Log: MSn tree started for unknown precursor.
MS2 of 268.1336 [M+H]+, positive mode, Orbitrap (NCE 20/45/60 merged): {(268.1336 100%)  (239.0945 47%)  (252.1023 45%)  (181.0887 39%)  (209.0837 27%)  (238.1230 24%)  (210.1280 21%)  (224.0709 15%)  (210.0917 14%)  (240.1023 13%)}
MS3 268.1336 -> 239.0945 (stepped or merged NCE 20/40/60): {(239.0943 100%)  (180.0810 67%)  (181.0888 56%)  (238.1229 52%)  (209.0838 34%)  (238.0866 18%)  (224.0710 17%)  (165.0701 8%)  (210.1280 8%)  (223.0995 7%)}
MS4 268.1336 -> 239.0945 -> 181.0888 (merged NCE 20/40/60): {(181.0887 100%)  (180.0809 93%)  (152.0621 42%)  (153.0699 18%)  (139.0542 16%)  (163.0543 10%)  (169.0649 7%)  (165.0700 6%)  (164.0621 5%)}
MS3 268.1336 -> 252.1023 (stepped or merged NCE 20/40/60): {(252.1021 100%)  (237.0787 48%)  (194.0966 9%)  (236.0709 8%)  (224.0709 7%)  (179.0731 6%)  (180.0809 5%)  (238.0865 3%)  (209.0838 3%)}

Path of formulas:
C17H18NO2+ -(C2H5)-> C15H13NO2+ -(C2H2O2)-> C13H11N+
C17H18NO2+ -(CH4)-> C16H14NO2+
1. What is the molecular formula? C17H17NO2
2. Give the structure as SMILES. c12cc3c(cc1OCO2)CN(C)c1c(CC)cccc1-3
3. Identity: HLY78
